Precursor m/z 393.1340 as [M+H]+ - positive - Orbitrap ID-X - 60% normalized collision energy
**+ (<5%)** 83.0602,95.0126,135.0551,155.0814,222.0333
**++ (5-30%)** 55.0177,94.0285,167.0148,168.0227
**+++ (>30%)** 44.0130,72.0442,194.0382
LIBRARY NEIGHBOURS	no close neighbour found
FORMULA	C16H20N6O4S
RDBE	10
SMILES	c1(-c2nnc(SC(C)C(=O)NC(=O)NC3CC3)n2CCC(N)=O)ccco1
